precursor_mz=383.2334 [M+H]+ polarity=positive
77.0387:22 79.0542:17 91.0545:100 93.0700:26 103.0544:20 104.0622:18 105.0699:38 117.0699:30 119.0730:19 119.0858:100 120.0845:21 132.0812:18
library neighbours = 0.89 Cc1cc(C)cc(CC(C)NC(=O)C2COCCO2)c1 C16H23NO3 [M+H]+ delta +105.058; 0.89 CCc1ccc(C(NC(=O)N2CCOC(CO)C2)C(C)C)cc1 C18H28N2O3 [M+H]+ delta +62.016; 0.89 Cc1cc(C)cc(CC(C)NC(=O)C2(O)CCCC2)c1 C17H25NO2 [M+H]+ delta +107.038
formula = C23H30N2O3
precursor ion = C23H31N2O3+
fragments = 119.0858 C9H11+, 119.0730 C8H9N+, 117.0699 C9H9+, 105.0699 C8H9+, 103.0544 C8H7+, 93.0700 C7H9+, 91.0545 C7H7+, 77.0387 C6H5+
rdbe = 10
smiles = CCc1ccc(CNC(=O)NCc2ccc(COC3CCOCC3)cc2)cc1
instrument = Bruker timsTOF Pro 2
collision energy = 60 eV
ccs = 205.4
